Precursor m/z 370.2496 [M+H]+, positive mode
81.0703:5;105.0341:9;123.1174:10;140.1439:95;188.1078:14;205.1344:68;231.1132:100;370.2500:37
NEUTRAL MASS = 369.2416
CANDIDATE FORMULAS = C22H31N3O2 (+1.9 ppm), C19H35ClF3N (+3.6 ppm), C11H31N9O5 (-6.7 ppm); 32 CHNOPSFCl formulas within 10 ppm
FORMULA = C22H31N3O2
FRAGMENTS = 231.1132 C13H15N2O2+, 205.1344 C12H17N2O+, 188.1078 C12H14NO+, 140.1439 C9H18N+, 123.1174 C9H15+
DIAGNOSTIC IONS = 105.0341 = benzoyl
RDBE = 9
GROUPS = amide; urea; benzene ring; piperidine
SMILES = c1(C(=O)N2CCC(NC(=O)NC3CC3C3CCCCC3)CC2)ccccc1
INSTRUMENT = Bruker timsTOF Pro 2
COLLISION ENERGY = 20 eV
CCS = 198.3
